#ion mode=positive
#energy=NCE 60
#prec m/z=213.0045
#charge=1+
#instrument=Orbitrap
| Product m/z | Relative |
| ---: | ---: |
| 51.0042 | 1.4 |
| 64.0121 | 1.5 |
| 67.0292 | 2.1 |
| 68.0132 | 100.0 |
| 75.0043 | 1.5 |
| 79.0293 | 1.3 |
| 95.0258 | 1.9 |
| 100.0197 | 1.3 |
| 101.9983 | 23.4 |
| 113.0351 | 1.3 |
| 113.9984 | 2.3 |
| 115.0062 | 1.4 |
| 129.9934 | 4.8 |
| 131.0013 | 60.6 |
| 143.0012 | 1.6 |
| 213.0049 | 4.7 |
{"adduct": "[M+H]+", "precursor_ion": "C6H5ClF3N2O+", "formula": "C6H4ClF3N2O", "groups": "trifluoromethyl; aryl chloride", "smiles": "FC(F)(F)COc1cnnc(Cl)c1"}
